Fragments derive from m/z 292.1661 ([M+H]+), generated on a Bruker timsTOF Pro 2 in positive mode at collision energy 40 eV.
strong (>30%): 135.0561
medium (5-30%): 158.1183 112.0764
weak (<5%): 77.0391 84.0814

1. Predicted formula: C15H21N3O3
2. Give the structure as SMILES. CCOC(=O)C1CCN(C(=O)c2n[nH]c3c2CCC3)CC1
